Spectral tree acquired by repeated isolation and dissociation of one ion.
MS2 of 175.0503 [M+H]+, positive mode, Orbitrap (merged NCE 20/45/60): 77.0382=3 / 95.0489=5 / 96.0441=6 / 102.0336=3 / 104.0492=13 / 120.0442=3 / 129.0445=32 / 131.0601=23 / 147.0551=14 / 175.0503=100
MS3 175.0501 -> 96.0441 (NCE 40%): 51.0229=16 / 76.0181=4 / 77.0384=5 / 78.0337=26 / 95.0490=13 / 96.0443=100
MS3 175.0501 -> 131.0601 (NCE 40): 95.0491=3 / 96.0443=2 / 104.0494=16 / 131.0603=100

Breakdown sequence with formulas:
C9H7N2O2+ -(CO2)-> C8H7N2+
Question: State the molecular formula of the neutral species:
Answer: C9H6N2O2
Question: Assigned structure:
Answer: c1nc2cccnc2cc1C(=O)O
